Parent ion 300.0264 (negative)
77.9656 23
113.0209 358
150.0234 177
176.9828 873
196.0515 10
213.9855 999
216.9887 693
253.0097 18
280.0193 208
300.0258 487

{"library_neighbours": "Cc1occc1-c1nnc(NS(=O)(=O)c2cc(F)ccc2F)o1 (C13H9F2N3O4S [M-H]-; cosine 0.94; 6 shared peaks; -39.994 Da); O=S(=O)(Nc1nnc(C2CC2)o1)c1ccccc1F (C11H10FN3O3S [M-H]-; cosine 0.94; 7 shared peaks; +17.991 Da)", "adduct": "[M-H]-", "neutral_mass": "301.0333", "formula": "C11H9F2N3O3S", "fragments": "280.0193 C11H7FN3O3S-; 176.9828 C6H3F2O2S-; 113.0209 C6H3F2-", "smiles": "O=S(=O)(Nc1nnc(C2CC2)o1)c1cccc(F)c1F", "name": "N-(5-cyclopropyl-1,3,4-oxadiazol-2-yl)-2,3-difluorobenzene-1-sulfonamide", "instrument": "Bruker timsTOF Pro 2", "collision_energy": "20 eV", "ccs": "161.8"}
